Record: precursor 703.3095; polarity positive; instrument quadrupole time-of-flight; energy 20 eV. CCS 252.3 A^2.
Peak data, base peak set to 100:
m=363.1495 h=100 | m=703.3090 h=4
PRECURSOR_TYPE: [2M+Na]+
What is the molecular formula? C17H22F2N2O3
